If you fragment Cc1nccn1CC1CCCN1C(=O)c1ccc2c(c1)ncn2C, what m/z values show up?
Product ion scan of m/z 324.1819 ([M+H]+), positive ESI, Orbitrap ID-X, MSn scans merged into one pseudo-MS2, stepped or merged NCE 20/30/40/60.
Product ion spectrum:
242.1288 100 C14H16N3O+
159.0552 66 C9H7N2O+
159.0660 28
131.0603 17 C8H7N2+
149.0708 15 C8H9N2O+
116.0368 14 C7H4N2+
90.0338 13 C6H4N+
104.0494 9 C7H6N+
